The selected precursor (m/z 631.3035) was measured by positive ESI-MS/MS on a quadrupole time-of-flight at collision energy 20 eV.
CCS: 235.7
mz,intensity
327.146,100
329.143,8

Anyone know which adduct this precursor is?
[2M+Na]+
Chemical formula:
C12H24N4O3S
